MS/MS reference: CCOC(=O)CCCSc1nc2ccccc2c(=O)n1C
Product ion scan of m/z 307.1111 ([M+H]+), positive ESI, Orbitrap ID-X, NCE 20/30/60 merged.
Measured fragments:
Strong: 87.0436 [C4H7O2+], 115.0749 [C6H11O2+]
Medium: 45.0333 [C2H5O+], 43.0177 [C2H3O+], 307.1097 [C15H19N2O3S+]
